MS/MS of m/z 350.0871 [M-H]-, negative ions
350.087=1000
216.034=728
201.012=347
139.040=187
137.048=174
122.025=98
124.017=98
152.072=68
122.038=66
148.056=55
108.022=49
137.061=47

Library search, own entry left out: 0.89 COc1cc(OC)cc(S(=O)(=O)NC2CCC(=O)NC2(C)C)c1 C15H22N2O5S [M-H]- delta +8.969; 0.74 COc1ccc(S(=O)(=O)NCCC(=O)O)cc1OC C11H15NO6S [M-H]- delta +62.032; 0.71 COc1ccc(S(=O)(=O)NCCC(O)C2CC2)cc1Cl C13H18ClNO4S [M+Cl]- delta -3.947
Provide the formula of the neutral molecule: C17H18FNO4S
Composition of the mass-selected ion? C17H17FNO4S-
Note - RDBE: 9
Top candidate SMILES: COc1cc(OC)cc(S(=O)(=O)NC2CCc3cc(F)ccc32)c1
Instrument: Bruker timsTOF Pro 2
Collision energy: stepped 20/40/60 eV
Collision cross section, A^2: 181.8
